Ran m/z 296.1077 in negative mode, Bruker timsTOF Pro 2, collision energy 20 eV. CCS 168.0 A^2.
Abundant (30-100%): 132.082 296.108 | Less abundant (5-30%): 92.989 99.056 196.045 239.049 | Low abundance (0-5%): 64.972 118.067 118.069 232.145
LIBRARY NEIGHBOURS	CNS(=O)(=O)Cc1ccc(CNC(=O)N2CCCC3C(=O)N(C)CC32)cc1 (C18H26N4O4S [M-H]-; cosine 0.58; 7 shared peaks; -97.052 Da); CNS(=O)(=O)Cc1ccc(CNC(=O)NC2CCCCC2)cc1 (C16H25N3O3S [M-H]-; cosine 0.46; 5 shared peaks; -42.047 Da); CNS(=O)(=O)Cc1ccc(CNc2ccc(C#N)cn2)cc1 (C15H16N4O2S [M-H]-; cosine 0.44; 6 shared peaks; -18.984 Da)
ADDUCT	[M-H]-
FORMULA	C13H19N3O3S
PRECURSOR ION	C13H18N3O3S-
FRAGMENTS	239.049 C10H11N2O3S-; 132.082 C9H10N-; 92.989 CH3NO2S-
NAME	N-({4-[(methylsulfamoyl)methyl]phenyl}methyl)azetidine-1-carboxamide
SMILES	CNS(=O)(=O)Cc1ccc(CNC(=O)N2CCC2)cc1
